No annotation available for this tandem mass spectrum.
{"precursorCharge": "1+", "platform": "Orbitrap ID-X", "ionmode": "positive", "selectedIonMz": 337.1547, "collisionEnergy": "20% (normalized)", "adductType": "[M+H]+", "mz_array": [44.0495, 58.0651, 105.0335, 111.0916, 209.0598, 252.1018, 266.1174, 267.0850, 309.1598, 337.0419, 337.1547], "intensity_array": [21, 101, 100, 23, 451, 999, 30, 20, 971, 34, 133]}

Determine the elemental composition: C20H20N2O3. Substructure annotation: amide; lactam; ketone; benzene ring; piperazine. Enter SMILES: CC1(C)C(=O)NCCN1C(=O)c1ccc(C(=O)c2ccccc2)cc1.
